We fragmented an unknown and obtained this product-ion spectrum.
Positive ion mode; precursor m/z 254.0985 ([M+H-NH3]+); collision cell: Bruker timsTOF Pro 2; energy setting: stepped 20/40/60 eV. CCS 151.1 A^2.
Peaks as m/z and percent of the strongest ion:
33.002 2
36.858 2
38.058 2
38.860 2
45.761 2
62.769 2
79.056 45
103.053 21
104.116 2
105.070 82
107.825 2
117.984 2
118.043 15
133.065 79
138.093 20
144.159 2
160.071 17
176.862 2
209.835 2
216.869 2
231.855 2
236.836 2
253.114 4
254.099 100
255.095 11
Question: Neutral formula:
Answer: C13H16F2N2O2
Question: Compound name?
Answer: N-(3-amino-2,2-difluoropropyl)-3,4-dihydro-2H-1-benzopyran-4-carboxamide
Question: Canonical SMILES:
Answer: C1(C(=O)NCC(F)(F)CN)CCOc2ccccc21
